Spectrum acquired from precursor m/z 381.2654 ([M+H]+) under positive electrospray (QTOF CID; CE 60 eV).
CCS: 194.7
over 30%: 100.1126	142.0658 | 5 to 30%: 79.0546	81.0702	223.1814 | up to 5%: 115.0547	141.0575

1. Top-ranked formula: C23H32N4O
2. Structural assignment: CC1CCN(C2CCC(NC(=O)NCc3cccc4cccnc34)CC2)CC1
